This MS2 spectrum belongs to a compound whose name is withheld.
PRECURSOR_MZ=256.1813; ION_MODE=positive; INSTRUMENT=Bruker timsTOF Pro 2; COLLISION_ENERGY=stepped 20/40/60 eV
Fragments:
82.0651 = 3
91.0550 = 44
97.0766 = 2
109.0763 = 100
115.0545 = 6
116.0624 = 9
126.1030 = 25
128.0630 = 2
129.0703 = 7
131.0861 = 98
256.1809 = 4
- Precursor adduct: [M+H]+
- Proposed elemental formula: C16H21N3
- Proposed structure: Cc1n[nH]c(C)c1CNC1CCCc2ccccc21
